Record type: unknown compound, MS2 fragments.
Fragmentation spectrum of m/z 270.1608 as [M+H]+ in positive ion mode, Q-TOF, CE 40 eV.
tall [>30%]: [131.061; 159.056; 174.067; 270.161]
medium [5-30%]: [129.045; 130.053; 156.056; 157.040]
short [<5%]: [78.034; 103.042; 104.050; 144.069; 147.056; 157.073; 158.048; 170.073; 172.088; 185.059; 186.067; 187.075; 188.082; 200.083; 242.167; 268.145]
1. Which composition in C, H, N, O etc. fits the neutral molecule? C16H19N3O
2. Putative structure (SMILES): c12ccncc1c(C(=O)NCCC1CCCC1)ccn2
